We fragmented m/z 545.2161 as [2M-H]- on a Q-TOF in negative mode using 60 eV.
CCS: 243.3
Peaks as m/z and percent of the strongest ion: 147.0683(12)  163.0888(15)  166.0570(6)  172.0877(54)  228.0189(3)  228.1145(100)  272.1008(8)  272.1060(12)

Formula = C14H15N3O3
Fragments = 272.1060 C14H14N3O3-, 228.1145 C13H14N3O-, 172.0877 C10H10N3-
Groups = carboxylic acid, amide, benzene ring, pyrazole
Name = 5-methyl-1-(3-propanamidophenyl)-1H-pyrazole-4-carboxylic acid
Smiles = CCC(=O)Nc1cccc(-n2ncc(C(=O)O)c2C)c1
